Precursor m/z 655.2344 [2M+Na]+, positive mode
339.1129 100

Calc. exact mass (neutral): 316.1223
Determine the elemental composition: C17H17FN2O3
What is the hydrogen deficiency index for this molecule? 10
Instrument: Bruker timsTOF Pro 2
CE: 20 eV
CCS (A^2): 243.6
